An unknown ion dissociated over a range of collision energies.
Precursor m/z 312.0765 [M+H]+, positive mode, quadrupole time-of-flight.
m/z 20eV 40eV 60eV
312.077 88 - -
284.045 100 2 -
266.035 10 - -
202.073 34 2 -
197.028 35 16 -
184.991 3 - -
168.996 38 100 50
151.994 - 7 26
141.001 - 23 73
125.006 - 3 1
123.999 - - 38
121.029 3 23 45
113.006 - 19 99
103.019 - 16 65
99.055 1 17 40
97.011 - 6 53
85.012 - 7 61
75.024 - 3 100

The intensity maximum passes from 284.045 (C9H10N5O4S+) at low energy to 75.024 (C6H3+) at high energy.
1. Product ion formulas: 284.045 C9H10N5O4S+; 266.035 C9H8N5O3S+; 197.028 C9H9O3S+; 168.996 C7H5O3S+; 141.001 C6H5O2S+; 121.029 C7H5O2+; 113.006 C5H5OS+; 103.019 C7H3O+
2. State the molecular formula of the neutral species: C11H13N5O4S
3. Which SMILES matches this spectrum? CCOC(=O)c1ccc(S(=O)(=O)Nc2nnn(C)n2)cc1
